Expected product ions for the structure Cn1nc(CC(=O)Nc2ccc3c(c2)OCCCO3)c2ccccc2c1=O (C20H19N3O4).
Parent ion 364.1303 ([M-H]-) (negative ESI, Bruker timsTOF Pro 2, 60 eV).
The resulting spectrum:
large (above 30% of base peak):
102.0349, 158.0489
medium (5-30%):
171.0561, 184.0292
small (below 5%):
130.0535, 133.0517, 144.0454, 146.0621
